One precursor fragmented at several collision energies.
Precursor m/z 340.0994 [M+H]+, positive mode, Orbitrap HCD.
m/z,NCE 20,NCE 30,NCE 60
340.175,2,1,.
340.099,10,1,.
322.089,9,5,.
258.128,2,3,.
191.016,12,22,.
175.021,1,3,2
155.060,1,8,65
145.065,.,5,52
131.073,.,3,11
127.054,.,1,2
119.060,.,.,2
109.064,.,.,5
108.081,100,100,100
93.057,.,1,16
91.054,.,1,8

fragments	191.016 C10H7O2S+; 131.073 C9H9N+; 108.081 C7H10N+; 93.057 C6H7N+
formula	C19H17NO3S
smiles	Cc1cccc(NC(=O)CS(=O)(=O)c2ccc3ccccc3c2)c1
